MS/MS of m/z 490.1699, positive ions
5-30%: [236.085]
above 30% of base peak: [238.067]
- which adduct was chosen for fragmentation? [M+H]+
- Which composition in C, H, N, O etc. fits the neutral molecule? C26H24FN5O2S
- Precursor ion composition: C26H25FN5O2S+
- Identify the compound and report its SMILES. O=C(c1ccc2c(ccn2-c2ccc(F)cc2)c1)N1CC(N2CCN(C(=O)c3nccs3)CC2)C1
- Instrument: Orbitrap ID-X
- Collision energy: 30% (normalized)
